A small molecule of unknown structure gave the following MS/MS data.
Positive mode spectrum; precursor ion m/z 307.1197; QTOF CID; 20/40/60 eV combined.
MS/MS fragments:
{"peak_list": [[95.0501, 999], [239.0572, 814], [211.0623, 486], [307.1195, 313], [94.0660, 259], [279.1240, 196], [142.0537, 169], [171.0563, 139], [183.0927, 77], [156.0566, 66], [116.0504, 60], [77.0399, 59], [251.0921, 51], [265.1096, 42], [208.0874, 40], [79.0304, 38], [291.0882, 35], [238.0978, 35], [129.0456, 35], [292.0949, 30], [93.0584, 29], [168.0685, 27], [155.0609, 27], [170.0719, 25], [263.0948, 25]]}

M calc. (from [M+H-CH3OH]+): 307.1197 + 31.0189 = 338.1386 Da
Candidates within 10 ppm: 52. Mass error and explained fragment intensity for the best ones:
C18H18N4O3 +2.2 ppm, 100%
C16H23N2O4P -2.7 ppm, 91%
C10H22N6O5S +4.1 ppm, 96%
C12H19N8O2P +5.3 ppm, 100%
C11H15FN10O2 +6.8 ppm, 100%
Equal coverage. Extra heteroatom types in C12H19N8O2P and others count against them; C18H18N4O3 stands (+2.2 ppm, RDBE 12).
The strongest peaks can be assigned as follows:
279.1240 C16H15N4O+, loss of carbon monoxide (CO)
239.0572 C12H7N4O2+, loss of C5H8
211.0623 C11H7N4O+, loss of C6H8O
142.0537 C9H6N2+, loss of C8H9N2O2
95.0501 C6H7O+, loss of C11H8N4O
The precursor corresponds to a C18H18N4O3 species with structure c1cc(-c2noc(C(C)(OC)C3CC3)n2)ccc1Oc1ncccn1.
